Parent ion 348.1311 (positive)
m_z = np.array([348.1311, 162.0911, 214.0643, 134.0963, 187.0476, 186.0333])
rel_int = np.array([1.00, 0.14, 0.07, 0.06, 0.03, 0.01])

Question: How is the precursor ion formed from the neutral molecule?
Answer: [M+H]+
Question: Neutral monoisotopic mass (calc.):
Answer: 347.1245
Question: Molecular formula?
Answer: C18H16F3N3O
Question: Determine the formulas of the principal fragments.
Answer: 162.0911 C10H12NO+, 134.0963 C9H12N+
Question: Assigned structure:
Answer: Cc1cc(C)cc(NC(=O)Cn2c(C(F)(F)F)nc3ccccc32)c1
Question: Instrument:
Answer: Orbitrap ID-X
Question: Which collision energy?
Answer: 20% (normalized)
